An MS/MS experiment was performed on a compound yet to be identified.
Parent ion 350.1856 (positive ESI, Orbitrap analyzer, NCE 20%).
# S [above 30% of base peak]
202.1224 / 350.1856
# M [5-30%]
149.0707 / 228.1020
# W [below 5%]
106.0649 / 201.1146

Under [M+H]+, neutral M equals 350.1856 - 1.0073 = 349.1783 Da.
Searched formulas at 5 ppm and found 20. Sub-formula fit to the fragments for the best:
C11H21F2N9O2 -0.9 ppm, 100%
C21H23N3O2 -2.0 ppm, 100%
C12H25FN7O2P -2.3 ppm, 100%
Candidate C21H23N3O2 preferred (-2.0 ppm, RDBE 12); candidates such as C11H21F2N9O2 achieve the same coverage only with more heteroatom kinds.
Sub-formulas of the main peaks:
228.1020 C14H14NO2+, loss of C7H10N2
202.1224 C13H16NO+, loss of C8H8N2O
201.1146 C13H15NO+, loss of C8H9N2O
149.0707 C8H9N2O+, loss of C13H15NO
Bond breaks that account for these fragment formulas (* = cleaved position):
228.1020 *C(=O)c1cc(-c2ccc(OC)cc2)cn1CC
202.1224 *c1cc(-c2ccc(OC)cc2)cn1CC
201.1146 *c1cc(-c2ccc(OC)cc2)cn1CC
149.0707 *C(=O)NC(C)c1cccnc1
Compound: 1-ETHYL-4-(4-METHOXYPHENYL)-N-[1-(PYRIDIN-3-YL)ETHYL]-1H-PYRROLE-2-CARBOXAMIDE. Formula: C21H23N3O2. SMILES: CCn1cc(-c2ccc(OC)cc2)cc1C(=O)NC(C)c1cccnc1.
